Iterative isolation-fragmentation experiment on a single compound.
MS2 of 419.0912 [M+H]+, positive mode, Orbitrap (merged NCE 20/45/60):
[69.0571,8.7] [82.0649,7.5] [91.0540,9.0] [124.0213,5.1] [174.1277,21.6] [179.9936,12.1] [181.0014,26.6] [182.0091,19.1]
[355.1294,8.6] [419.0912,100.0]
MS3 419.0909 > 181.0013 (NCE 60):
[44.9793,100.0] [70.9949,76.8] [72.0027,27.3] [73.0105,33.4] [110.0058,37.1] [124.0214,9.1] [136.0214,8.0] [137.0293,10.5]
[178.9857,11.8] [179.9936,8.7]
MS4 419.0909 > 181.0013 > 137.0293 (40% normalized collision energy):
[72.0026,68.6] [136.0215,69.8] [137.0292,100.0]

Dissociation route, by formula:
C20H23N2O2S3+ -(C12H16NO2S)-> C8H7NS2+ -(CS)-> C7H7NS+
So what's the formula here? C20H22N2O2S3. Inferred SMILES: O=S(=O)(c1cc(-c2nc(C)cs2)cs1)N1CCC(Cc2ccccc2)CC1. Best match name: 4-BENZYL-1-{[4-(4-METHYL-1,3-THIAZOL-2-YL)THIOPHEN-2-YL]SULFONYL}PIPERIDINE.
